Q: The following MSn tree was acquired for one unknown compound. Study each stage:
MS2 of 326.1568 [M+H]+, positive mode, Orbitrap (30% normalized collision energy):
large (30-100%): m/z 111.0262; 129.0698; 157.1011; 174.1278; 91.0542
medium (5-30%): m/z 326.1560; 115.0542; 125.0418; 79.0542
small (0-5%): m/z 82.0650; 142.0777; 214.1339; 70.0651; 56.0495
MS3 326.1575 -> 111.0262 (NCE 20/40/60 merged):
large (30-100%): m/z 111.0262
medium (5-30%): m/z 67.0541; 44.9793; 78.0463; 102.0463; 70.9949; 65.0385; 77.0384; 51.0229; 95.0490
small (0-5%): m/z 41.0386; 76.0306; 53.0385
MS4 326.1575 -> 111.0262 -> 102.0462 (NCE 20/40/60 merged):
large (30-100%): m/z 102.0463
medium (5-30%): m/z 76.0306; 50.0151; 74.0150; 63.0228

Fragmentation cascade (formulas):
C20H24NOS+ -(C14H17NO)-> C6H7S+
FORMULA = C20H23NOS
NAME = 3-(3-methylthiophen-2-yl)-1-{6-phenyl-2-azaspiro[3.3]heptan-2-yl}propan-1-one
SMILES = Cc1ccsc1CCC(=O)N1CC2(CC(c3ccccc3)C2)C1
